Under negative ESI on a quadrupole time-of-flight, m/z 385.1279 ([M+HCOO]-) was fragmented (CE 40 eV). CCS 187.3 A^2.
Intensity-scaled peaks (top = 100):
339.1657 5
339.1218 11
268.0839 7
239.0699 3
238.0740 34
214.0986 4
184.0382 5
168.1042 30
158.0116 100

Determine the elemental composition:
C15H21ClN4O3
Detected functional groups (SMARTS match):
amide; methoxy; aniline nitrogen; pyrrolidine; pyrimidine; aryl chloride
Elucidated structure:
CCNC(=O)C12CCOCC1CN(c1nc(OC)ncc1Cl)C2
Q: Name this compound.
2-(5-chloro-2-methoxypyrimidin-4-yl)-N-ethyl-octahydropyrano[3,4-c]pyrrole-7a-carboxamide
